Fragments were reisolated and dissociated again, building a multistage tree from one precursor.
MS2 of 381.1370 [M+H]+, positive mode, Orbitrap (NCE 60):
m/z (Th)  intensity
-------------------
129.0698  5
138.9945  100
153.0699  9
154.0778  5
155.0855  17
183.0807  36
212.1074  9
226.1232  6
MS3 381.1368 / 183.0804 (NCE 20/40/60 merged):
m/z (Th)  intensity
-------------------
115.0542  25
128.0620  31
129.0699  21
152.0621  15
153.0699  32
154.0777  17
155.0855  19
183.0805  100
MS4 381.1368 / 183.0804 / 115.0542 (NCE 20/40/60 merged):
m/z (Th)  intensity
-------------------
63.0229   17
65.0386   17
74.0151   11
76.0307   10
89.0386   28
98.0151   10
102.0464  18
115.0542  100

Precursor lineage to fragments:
C22H22ClN2O2+, minus C9H11ClN2O gives C13H11O+, minus C4H4O gives C9H7+
FORMULA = C22H21ClN2O2
CLASS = Benzene and substituted derivatives / Benzoyl derivatives
SMILES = O=C(c1ccc(Cl)cc1)N1CCC(=Cc2ccc(C3=NCCO3)cc2)CC1
